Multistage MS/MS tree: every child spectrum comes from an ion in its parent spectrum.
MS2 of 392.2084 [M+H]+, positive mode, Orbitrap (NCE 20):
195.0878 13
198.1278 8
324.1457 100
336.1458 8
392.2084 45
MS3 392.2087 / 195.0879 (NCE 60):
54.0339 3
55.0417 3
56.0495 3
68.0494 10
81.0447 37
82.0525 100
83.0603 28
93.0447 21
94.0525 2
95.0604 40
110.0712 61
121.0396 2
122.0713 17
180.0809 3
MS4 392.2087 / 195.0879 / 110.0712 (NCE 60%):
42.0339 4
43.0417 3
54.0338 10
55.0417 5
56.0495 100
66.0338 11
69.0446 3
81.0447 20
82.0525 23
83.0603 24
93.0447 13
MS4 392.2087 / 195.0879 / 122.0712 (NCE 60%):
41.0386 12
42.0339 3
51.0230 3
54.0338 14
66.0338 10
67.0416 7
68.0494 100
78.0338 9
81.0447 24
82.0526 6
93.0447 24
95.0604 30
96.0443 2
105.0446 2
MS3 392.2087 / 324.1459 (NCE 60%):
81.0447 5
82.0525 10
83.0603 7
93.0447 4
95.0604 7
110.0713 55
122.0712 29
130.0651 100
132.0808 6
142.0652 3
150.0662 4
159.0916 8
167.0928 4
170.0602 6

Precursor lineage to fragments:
C22H26N5O2+, minus C14H15N gives C8H11N4O2+, minus C3H3NO2 gives C5H8N3+
C22H26N5O2+, minus C14H15N gives C8H11N4O2+, minus C2H3NO2 gives C6H8N3+
C22H26N5O2+, minus C5H8 gives C17H18N5O2+
{"formula": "C22H25N5O2", "class": "Pyrroloindoles", "name": "3,12-Dihydroroquefortine", "smiles": "C=CC(C)(C)C12CC3C(=O)NC(Cc4cnc[nH]4)C(=O)N3C1Nc1ccccc12"}
